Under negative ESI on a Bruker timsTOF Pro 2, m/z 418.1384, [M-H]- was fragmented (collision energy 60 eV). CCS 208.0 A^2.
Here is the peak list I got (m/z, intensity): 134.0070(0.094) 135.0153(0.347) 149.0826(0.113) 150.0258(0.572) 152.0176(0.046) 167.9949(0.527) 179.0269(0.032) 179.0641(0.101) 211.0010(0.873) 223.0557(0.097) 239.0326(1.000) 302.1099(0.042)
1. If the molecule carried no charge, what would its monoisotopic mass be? 419.1450
2. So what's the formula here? C19H25N5O2S2
3. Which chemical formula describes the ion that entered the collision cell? C19H24N5O2S2-
4. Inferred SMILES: CCn1c(SC(C)C(=O)Nc2ccnn2C(C)C)nc2sc(C)c(C)c2c1=O
